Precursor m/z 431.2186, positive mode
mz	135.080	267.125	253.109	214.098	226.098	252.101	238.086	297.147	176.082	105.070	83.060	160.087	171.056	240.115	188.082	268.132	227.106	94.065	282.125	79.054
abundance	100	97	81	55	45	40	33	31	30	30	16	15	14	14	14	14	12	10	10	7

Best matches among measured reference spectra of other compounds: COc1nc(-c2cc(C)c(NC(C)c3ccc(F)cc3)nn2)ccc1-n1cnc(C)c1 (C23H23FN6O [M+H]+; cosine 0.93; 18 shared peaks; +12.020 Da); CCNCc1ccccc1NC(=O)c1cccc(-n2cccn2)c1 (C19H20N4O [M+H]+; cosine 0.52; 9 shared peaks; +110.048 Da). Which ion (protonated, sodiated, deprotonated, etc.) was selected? [M+H]+. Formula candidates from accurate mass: C24H26N6O2 (-0.9 ppm), C26H29F3O2 (-1.5 ppm), C18H31ClF4N4O (-2.2 ppm), C21H32F2N2O3S (+2.7 ppm), C19H36ClFO7 (-4.7 ppm); 65 CHNOPSFCl formulas within 5 ppm. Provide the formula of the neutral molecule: C24H26N6O2. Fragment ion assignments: 226.098 C13H12N3O+, 188.082 C10H10N3O+, 176.082 C9H10N3O+, 171.056 C10H7N2O+, 160.087 C9H10N3+, 135.080 C9H11O+, 105.070 C8H9+, 83.060 C4H7N2+. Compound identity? A beta 42-IN-2. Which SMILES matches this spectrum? n1(-c2ccc(-c3cc(C)c(NC(C)c4ccc(OC)cc4)nn3)nc2OC)cnc(C)c1. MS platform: Orbitrap ID-X. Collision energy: NCE 60.
